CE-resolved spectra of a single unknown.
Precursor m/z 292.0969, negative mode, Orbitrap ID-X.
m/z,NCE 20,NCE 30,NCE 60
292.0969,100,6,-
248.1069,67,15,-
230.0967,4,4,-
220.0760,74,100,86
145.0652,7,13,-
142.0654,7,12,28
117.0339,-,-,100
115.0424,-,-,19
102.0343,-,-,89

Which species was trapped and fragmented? [M-H]-
Note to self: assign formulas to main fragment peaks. 248.1069 C17H14NO-, 220.0760 C15H10NO-, 142.0654 C10H8N-, 115.0424 C8H5N-
Suggest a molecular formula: C18H15NO3
Compound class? Organoheterocyclic compounds > Azoles > Oxazoles
What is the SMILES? O=C(O)CCc1nc(-c2ccccc2)c(-c2ccccc2)o1
What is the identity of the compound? oxaprozin
